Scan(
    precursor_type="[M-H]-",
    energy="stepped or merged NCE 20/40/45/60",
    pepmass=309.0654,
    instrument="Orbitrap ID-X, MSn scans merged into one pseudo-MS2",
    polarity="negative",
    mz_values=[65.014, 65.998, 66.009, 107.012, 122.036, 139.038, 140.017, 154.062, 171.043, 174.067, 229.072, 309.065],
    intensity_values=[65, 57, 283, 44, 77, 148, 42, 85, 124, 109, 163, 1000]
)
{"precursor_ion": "C12H13N4O4S-", "fragments": "154.062 C6H8N3O2-, 140.017 C6H6NOS-, 139.038 C5H5N3O2-, 122.036 C5H4N3O-", "formula": "C12H14N4O4S", "groups": "methoxy, aniline nitrogen, sulfonamide, benzene ring, pyrimidine", "smiles": "c1cc(N)ccc1S(=O)(=O)Nc1cc(OC)nc(OC)n1", "name": "sulfadimethoxine"}
